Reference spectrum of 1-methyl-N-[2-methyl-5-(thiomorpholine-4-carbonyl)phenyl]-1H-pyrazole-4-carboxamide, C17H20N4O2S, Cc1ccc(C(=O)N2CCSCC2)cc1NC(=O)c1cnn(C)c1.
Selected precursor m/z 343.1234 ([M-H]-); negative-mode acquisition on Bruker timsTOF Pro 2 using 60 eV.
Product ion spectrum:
175.088=999 (C10H11N2O-),148.076=524 (C9H10NO-),81.046=409 (C4H5N2-),106.067=293 (C7H8N-),132.045=208 (C8H6NO-),131.036=92,104.049=75 (C7H6N-),81.049=63,235.092=46 (C12H15N2OS-),201.067=43 (C11H9N2O2-),201.062=31 (C12H11NS-),153.046=28,261.066=24,104.053=23 (C4H10NS-),131.038=22,283.080=20
